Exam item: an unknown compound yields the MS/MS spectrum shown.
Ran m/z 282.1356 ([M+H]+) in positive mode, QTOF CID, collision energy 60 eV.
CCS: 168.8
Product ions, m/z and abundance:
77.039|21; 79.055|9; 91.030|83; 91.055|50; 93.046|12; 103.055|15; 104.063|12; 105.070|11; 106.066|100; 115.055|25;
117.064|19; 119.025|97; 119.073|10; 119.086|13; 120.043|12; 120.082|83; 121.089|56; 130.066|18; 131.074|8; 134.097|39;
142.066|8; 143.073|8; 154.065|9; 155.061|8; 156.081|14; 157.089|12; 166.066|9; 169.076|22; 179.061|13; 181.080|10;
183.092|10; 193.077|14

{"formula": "C15H15N5O", "smiles": "C(=O)(Nc1c(C)cc(C)cc1C)c1cnc2[nH]nnc2c1"}
